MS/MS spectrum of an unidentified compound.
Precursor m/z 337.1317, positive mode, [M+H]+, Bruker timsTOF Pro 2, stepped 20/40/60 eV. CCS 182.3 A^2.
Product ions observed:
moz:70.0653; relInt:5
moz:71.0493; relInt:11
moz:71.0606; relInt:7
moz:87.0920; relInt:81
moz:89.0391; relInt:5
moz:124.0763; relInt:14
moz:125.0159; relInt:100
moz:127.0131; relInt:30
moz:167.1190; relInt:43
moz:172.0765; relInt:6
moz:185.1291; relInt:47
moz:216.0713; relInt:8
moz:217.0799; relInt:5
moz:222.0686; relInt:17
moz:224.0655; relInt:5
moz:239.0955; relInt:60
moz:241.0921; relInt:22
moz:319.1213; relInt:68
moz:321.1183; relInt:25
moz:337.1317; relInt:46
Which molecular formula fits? C17H21ClN2O3. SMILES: O=C(Cc1ccc(Cl)cc1)N1CCN(C(=O)C2(O)CCC2)CC1.
